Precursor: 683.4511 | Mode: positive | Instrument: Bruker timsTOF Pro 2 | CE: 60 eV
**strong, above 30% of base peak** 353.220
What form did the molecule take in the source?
[2M+Na]+
Monoisotopic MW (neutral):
330.2307
Candidate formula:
C20H30N2O2
